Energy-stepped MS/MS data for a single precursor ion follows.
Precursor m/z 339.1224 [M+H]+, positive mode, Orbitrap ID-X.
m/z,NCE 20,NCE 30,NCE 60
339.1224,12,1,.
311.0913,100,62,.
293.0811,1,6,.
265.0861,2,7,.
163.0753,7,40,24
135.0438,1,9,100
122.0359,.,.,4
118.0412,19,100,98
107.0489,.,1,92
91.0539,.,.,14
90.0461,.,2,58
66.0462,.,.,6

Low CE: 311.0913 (C18H15O5+) most intense. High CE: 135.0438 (C8H7O2+) most intense.
Assign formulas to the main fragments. 311.0913 C18H15O5+; 163.0753 C10H11O2+; 135.0438 C8H7O2+; 118.0412 C8H6O+; 107.0489 C7H7O+; 91.0539 C7H7+; 90.0461 C7H6+. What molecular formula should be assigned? C20H18O5. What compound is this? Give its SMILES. CCOC(=O)c1ccc(COc2ccc3c(C)cc(=O)oc3c2)cc1.
